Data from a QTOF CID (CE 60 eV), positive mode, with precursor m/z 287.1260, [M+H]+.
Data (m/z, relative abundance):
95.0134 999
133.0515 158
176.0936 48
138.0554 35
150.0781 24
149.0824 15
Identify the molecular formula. C13H14N6O2. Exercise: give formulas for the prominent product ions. 176.0936 C8H10N5+; 138.0554 C7H8NO2+; 133.0515 C6H5N4+; 95.0134 C5H3O2+. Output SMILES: Cn1ncc2c(NCCNC(=O)c3ccco3)ncnc21.
